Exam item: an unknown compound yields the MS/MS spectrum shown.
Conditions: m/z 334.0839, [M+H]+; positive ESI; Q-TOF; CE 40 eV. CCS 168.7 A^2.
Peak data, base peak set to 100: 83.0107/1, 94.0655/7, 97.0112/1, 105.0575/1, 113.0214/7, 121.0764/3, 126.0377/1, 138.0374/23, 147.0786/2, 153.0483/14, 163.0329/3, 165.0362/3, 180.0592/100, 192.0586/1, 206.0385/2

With [M+H]+ as the ion type, we get M = 334.0839 - 1.0073 = 333.0766.
Taking C13H14F3N3O2S from the 81 candidates at 10 ppm (+2.2 ppm error, RDBE 7).
With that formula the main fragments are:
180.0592 C8H10N3S+, loss of C5H5F3O2
163.0329 C8H7N2S+, loss of C5H8F3NO2
113.0214 C3H4F3O+, loss of C10H11N3OS
Substructures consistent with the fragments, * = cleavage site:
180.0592 *Nc1nc(-c2cccn2C)cs1
163.0329 *c1nc(-c2cccn2C)cs1
113.0214 *COCC(F)(F)F
The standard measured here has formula C13H14F3N3O2S and structure n1c(-c2cccn2C)csc1NC(=O)CCOCC(F)(F)F.
